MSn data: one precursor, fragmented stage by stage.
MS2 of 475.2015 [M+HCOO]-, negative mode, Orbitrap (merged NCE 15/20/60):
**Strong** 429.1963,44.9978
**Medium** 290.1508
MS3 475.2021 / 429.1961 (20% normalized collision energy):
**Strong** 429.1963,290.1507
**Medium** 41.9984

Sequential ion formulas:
C23H31N4O5S-, minus CH2O2 gives C22H29N4O3S-
Formula	C22H30N4O3S
Smiles	C1COCCN1CC(NC(=O)C(=O)NCCc1sc(C)nc1C)c1ccc(C)cc1
